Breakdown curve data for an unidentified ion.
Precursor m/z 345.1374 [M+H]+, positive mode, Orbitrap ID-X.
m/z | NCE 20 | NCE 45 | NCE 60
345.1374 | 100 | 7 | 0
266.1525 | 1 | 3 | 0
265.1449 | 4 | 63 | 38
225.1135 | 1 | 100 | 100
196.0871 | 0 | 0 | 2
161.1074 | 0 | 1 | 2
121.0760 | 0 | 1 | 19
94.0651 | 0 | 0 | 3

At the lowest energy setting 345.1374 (C17H21N4O2S+) is the base peak; at the highest, 225.1135 (C13H13N4+) is.
- Main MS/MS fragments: 265.1449 C16H17N4+; 225.1135 C13H13N4+; 121.0760 C7H9N2+
- Elemental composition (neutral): C17H20N4O2S
- Write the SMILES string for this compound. CS(=O)(=O)C1CCN(c2nc(-c3cccnc3)nc3c2CCC3)C1
